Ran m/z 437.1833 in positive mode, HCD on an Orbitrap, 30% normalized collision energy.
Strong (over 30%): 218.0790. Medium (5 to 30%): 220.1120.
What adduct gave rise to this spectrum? [M+Na]+
Neutral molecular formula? C26H26N2O3
Sum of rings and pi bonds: 15
Tentative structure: COc1ccccc1OCC(=O)N(C)C(c1ccc(C)cc1)c1c[nH]c2ccccc12
